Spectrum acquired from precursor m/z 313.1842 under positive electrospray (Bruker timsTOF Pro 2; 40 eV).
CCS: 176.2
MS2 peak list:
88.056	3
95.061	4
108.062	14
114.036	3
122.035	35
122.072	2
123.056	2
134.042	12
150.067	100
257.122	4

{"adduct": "[M+H]+", "neutral_mass": "312.1762", "candidate_formulas": "C17H26ClFN2 (+0.2 ppm), C15H22F2N4O (+2.4 ppm), C17H28O3S (+3.2 ppm), C16H31Cl2F (-5.6 ppm), C8H19F3N10 (+7.4 ppm); 23 CHNOPSFCl formulas within 10 ppm", "formula": "C15H22F2N4O", "precursor_ion": "C15H23F2N4O+", "fragments": "150.067 C7H8N3O+, 134.042 C5H6F2NO+, 108.062 C4H8F2N+", "smiles": "CCC(C)n1ncc(NC(=O)N2CCC(F)(F)C2)c1C1CC1", "name": "N-[1-(butan-2-yl)-5-cyclopropyl-1H-pyrazol-4-yl]-3,3-difluoropyrrolidine-1-carboxamide"}
